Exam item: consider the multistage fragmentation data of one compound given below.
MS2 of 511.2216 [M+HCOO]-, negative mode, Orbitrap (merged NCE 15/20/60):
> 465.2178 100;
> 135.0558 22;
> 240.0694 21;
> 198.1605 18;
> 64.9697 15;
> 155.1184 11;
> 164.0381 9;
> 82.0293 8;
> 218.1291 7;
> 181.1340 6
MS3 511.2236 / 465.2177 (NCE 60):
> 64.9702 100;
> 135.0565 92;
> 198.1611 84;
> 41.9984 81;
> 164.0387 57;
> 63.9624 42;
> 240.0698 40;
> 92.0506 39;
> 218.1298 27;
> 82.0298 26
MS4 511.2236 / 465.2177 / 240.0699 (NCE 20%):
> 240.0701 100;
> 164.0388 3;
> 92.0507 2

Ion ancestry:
C23H35N4O7S-, minus CH2O2 gives C22H33N4O5S-, minus C11H19N3O2 gives C11H14NO3S-
formula	C22H34N4O5S
smiles	CCC(C)NC(=O)CN1CCN(C(=O)c2ccc(S(=O)(=O)NCC3CCCO3)cc2)CC1
